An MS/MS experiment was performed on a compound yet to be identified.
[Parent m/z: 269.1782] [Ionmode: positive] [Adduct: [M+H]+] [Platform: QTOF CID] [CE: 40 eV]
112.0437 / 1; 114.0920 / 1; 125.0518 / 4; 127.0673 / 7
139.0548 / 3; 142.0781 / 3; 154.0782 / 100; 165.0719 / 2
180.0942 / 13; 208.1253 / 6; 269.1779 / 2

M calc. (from [M+H]+): 269.1782 - 1.0073 = 268.1709 Da
Elemental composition C13H21FN4O (+3.7 ppm, RDBE 5), picked from 9 formulas within 10 ppm.
Proposed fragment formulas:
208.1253 C11H15FN3+, loss of C2H7NO
180.0942 C9H11FN3+, loss of C4H11NO
154.0782 C7H9FN3+, loss of C6H13NO
142.0781 C6H9FN3+, loss of C7H13NO
127.0673 C6H8FN2+, loss of C7H14N2O
125.0518 C6H6FN2+, loss of C7H16N2O
The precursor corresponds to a C13H21FN4O species with structure CCc1ncnc(N2CCC(NCCO)CC2)c1F.
